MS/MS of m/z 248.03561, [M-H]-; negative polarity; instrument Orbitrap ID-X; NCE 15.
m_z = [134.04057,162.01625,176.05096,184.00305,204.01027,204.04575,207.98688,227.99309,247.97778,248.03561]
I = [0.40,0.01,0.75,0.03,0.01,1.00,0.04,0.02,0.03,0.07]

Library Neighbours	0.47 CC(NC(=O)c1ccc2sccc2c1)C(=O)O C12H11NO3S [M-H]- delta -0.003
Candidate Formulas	C6H9FN5O3P (+0.7 ppm), C8H13ClN3O2P (-2.0 ppm), C12H8FNO4 (-3.4 ppm), C7H11N3O5S (+3.8 ppm), C5H13F2N3O2S2 (+4.7 ppm); 13 CHNOPSFCl formulas within 5 ppm
Formula	C12H8FNO4
Fragments	204.04575 C11H7FNO2-, 176.05096 C10H7FNO-
Neutral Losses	CO2 (carbon dioxide) to 204.04575
Smiles	O=C(O)c1coc(C(=O)Nc2cccc(F)c2)c1
